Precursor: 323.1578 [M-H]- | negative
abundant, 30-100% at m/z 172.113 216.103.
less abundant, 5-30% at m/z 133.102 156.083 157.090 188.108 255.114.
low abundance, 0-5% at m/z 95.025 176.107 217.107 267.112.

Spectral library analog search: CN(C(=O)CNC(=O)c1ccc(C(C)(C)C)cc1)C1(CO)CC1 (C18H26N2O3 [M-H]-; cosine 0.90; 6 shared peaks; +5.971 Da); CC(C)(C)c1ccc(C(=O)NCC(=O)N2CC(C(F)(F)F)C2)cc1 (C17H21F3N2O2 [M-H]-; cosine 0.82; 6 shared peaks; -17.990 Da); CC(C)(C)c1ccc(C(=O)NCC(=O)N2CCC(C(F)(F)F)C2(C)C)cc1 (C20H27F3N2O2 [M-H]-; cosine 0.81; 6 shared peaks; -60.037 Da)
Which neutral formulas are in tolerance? C17H22F2N2O2 (+0.4 ppm), C12H28N4O2S2 (-0.9 ppm), C14H23F3N2O3 (-3.1 ppm), C15H21F5N2 (+8.0 ppm), C11H25ClN6O3 (-8.0 ppm); 32 CHNOPSFCl formulas within 10 ppm
What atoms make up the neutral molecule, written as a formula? C17H22F2N2O2
Structure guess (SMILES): CC(C)(C)c1ccc(C(=O)NCC(=O)N2CCC2C(F)F)cc1
Instrument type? Bruker timsTOF Pro 2
Energy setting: 40 eV
CCS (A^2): 182.8
